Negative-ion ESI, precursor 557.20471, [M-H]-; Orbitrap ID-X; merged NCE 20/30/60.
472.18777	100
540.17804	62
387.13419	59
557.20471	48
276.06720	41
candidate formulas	C27H31FN4O8 (-1.1 ppm), C32H40Cl2O2S (-1.1 ppm), C15H28F6N10O6 (+4.0 ppm); 273 CHNOPSFCl formulas within 5 ppm
formula	C27H31FN4O8
precursor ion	C27H30FN4O8-
fragments	540.17804 C27H27FN3O8-; 276.06720 C14H11FNO4-
smiles	CN(C)C1C(=O)C(C(N)=O)=C(O)C2(O)C(=O)C3=C(O)c4c(O)c(NC(=O)CN5CCCC5)cc(F)c4CC3CC12
name	Eravacycline
